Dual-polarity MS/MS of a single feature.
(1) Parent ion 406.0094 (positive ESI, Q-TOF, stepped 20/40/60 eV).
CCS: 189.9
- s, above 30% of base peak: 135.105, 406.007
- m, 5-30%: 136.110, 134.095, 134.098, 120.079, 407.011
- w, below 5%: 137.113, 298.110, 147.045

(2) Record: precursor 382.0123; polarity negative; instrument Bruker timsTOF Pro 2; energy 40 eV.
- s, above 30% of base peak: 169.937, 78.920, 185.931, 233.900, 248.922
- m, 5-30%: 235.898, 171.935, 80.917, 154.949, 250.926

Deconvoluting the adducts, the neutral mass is 383.0202 from 406.0094 as [M+Na]+; 383.0196 from 382.0123 as [M-H]-.
1. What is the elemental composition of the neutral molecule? C16H18BrNO3S
2. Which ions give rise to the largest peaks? from the [M-H]- precursor, 250.926 C6H6BrNO3S-; 248.922 C7H6BrO3S-; 169.937 C6H3BrO-; 154.949 C6H4Br-; 78.920 Br-
3. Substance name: 4-bromo-3-methoxy-N-(2,4,6-trimethylphenyl)benzene-1-sulfonamide
4. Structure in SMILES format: COc1cc(S(=O)(=O)Nc2c(C)cc(C)cc2C)ccc1Br
